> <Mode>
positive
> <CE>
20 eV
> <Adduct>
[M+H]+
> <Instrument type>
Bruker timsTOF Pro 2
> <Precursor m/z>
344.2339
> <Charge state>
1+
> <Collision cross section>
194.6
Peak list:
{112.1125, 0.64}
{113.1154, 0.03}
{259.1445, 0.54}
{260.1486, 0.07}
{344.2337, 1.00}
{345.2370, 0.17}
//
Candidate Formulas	C17H30FN3O3 (-1.4 ppm), C11H31FN7O2P (+1.6 ppm), C20H29N3O2 (+1.9 ppm), C18H28F3N3 (+9.0 ppm); 21 CHNOPSFCl formulas within 10 ppm
Formula	C20H29N3O2
Smiles	CC1CCN(CC(=O)Nc2ccccc2C(=O)NC2CCCC2)CC1
Name	N-cyclopentyl-2-[2-(4-methylpiperidin-1-yl)acetamido]benzamide
